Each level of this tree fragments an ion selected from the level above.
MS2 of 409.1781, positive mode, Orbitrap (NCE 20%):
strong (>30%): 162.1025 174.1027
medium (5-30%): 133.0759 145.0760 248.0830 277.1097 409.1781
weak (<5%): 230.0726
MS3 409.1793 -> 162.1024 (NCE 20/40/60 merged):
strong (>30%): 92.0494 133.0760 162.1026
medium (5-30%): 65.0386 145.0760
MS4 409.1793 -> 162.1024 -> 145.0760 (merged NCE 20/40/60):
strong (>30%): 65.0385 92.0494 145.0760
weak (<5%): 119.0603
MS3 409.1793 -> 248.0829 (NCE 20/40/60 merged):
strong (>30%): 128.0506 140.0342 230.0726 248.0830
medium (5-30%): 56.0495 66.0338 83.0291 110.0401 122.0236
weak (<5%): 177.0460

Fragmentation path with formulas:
C21H22FN6O2+ -(C12H10FN3O2)-> C9H12N3+ -(H3N)-> C9H9N2+
C21H22FN6O2+ -(C9H11N3)-> C12H11FN3O2+
Q: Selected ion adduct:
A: [M+H]+
Q: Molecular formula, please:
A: C21H21FN6O2
Q: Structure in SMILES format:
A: O=C(NCc1ncccc1F)c1coc(CCNCCc2nc3ccccc3[nH]2)n1
